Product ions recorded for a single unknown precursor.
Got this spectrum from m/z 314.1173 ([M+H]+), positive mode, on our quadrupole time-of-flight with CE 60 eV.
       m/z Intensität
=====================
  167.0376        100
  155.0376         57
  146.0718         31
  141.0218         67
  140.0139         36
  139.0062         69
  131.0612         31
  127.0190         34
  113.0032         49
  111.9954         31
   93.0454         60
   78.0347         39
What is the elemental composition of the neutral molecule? C16H16ClN5. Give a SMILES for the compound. C1(c2nnc3ccccn23)CCCN(c2ccncc2Cl)C1.
